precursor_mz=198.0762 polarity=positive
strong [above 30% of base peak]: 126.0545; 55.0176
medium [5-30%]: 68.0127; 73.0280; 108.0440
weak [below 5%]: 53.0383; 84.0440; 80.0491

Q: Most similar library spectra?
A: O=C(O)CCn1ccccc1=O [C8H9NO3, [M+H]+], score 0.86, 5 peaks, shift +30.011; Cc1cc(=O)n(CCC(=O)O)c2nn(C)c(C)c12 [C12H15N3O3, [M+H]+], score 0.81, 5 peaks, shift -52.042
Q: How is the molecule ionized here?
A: [M+H]+
Q: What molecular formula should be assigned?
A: C9H11NO4
Q: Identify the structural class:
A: Pyridines and derivatives
Q: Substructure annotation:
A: carboxylic acid; pyridine
Q: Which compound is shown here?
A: 3-(4-hydroxy-6-methyl-2-oxo-1,2-dihydropyridin-1-yl)propanoic acid
Q: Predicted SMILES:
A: Cc1cc(O)cc(=O)n1CCC(=O)O
Q: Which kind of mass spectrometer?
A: Orbitrap ID-X
Q: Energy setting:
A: NCE 60
